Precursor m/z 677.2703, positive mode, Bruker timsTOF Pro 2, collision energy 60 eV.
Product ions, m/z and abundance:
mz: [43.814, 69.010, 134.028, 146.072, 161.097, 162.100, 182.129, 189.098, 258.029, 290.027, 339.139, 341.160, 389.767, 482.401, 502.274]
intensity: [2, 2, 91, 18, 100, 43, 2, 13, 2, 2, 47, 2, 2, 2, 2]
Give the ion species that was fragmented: [2M+H]+. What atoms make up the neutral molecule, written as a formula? C16H22N2O4S. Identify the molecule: 2-{2-[2-(3-methoxyphenyl)pyrrolidin-1-yl]-2-oxoethyl}-1lambda6,2-thiazolidine-1,1-dione. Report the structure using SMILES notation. COc1cccc(C2CCCN2C(=O)CN2CCCS2(=O)=O)c1.
